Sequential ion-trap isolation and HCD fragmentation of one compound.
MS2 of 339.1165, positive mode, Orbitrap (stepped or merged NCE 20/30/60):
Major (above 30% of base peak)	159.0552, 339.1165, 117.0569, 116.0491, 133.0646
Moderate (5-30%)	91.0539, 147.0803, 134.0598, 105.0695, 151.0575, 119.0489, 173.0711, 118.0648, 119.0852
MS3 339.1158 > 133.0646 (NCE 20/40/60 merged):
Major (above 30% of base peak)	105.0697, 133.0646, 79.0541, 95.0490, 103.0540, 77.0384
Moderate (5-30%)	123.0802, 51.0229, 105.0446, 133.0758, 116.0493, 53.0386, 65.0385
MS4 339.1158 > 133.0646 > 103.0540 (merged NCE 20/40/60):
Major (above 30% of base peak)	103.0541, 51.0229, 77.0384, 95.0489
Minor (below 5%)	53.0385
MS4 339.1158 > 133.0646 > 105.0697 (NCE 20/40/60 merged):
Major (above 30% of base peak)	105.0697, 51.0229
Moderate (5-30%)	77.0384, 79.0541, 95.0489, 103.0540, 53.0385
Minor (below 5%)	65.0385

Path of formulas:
C19H19N2O2S+ -(C10H10N2OS)-> C9H9O+ -(CH2O)-> C8H7+
C19H19N2O2S+ -(C10H10N2OS)-> C9H9O+ -(CO)-> C8H9+
What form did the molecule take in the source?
[M+H]+
Based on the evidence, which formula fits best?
C19H18N2O2S
Deduced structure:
Cc1ccc(C)c(C(=O)CSc2nnc(-c3ccccc3C)o2)c1
